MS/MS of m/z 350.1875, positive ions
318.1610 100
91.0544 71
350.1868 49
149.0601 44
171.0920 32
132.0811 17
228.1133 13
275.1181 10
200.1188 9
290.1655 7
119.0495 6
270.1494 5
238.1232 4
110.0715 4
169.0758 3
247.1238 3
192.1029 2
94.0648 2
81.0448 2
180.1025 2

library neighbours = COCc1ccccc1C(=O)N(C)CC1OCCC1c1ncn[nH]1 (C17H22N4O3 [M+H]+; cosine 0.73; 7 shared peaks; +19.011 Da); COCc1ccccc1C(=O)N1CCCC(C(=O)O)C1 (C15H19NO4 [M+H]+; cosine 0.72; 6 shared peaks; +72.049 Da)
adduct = [M+H]+
formula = C21H23N3O2
groups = amide; methoxy; benzene ring; pyrazole
smiles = c1cc(COC)ccc1C(=O)N(C)Cc1cnn(Cc2ccccc2)c1
instrument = Bruker timsTOF Pro 2
collision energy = 20 eV
ccs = 196.5
